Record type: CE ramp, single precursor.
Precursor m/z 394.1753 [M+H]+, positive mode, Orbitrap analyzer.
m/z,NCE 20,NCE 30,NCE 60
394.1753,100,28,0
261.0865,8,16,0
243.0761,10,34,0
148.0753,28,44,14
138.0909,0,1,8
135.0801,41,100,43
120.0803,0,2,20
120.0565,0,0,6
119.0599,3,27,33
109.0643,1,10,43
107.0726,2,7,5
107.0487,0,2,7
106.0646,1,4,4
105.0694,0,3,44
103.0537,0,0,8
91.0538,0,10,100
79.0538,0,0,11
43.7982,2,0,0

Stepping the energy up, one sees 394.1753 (C22H24N3O4+) lose its lead to 91.0538 (C7H7+).
Formula: C22H23N3O4
Smiles: O(C)c1cc(=O)n(-c2ccccc2C)nc1C(=O)NCCc1ccccc1OC
